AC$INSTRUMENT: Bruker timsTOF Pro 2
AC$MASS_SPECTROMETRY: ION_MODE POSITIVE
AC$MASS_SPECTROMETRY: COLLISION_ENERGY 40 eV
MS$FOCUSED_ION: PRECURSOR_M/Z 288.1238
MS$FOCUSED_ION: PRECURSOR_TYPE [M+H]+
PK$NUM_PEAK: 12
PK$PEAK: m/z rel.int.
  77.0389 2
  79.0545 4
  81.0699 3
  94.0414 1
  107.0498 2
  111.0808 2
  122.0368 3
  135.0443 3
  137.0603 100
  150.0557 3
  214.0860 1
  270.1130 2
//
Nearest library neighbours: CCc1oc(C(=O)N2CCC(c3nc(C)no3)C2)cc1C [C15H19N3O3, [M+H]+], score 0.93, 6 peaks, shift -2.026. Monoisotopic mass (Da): 287.1158. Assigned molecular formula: C16H17NO4. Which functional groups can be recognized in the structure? carboxylic acid, amide, benzene ring, furan. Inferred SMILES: CCc1cc(C)c(C(=O)Nc2cc(C(=O)O)ccc2C)o1.
